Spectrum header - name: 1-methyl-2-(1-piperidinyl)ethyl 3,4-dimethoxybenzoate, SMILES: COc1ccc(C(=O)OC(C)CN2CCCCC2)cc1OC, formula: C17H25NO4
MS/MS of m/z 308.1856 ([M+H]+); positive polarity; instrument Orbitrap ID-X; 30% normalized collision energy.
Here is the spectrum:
- above 30% of base peak: 126.128 [C8H16N+]
- 5-30%: 165.055 [C9H9O3+]	223.096 [C12H15O4+]	308.185 [C17H26NO4+]
